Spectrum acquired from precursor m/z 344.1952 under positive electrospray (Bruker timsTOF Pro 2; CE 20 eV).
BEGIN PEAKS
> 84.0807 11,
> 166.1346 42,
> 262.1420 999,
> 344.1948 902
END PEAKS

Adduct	[M+H]+
Neutral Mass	343.1871
Formula	C17H24F3N3O
Fragments	262.1420 C13H19F3NO+
Name	4-methyl-1-({1-[2-(trifluoromethyl)cyclohexanecarbonyl]pyrrolidin-2-yl}methyl)-1H-pyrazole
Smiles	Cc1cnn(CC2CCCN2C(=O)C2CCCCC2C(F)(F)F)c1
